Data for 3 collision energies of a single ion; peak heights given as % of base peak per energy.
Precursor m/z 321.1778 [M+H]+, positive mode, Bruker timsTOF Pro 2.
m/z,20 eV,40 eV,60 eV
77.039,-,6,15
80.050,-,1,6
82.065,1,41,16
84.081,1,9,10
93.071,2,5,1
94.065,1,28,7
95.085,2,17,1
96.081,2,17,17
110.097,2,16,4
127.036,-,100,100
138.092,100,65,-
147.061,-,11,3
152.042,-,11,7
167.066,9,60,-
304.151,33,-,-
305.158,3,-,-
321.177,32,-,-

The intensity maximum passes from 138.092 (C8H12NO+) at low energy to 127.036 (C7H5F2+) at high energy.
Q: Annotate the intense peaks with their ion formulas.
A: 304.151 C18H20F2NO+; 167.066 C10H9F2+; 152.042 C9H6F2+; 138.092 C8H12NO+; 127.036 C7H5F2+; 110.097 C7H12N+; 96.081 C6H10N+; 95.085 C7H11+
Q: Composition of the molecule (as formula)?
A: C18H22F2N2O
Q: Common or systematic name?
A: 9-{[3-(3,5-difluorophenyl)cyclobutyl]amino}-5-azaspiro[3.5]nonan-6-one
Q: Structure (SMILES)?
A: O=C1CCC(NC2CC(c3cc(F)cc(F)c3)C2)C2(CCC2)N1
